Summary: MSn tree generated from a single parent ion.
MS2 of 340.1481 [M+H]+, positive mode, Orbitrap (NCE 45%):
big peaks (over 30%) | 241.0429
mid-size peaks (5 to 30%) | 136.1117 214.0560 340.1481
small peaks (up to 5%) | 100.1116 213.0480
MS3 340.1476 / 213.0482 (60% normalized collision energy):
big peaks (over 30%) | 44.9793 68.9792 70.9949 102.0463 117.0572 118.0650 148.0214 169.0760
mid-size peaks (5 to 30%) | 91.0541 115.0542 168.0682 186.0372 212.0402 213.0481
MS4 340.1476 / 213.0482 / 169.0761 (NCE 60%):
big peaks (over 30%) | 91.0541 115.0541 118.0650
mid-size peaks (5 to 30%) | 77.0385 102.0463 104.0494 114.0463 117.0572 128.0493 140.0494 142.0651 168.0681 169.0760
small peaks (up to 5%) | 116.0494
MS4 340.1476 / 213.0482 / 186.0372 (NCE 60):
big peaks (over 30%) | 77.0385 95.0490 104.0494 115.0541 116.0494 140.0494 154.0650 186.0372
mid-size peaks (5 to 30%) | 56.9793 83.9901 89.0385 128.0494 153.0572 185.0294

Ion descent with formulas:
C19H22N3OS+, minus C7H13NO gives C12H9N2S+, minus CS gives C11H9N2+
C19H22N3OS+, minus C7H13NO gives C12H9N2S+, minus CHN gives C11H8NS+
formula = C19H21N3OS
smiles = CC1CCN(C(=O)Cc2csc3nc(-c4ccccc4)cn23)CC1
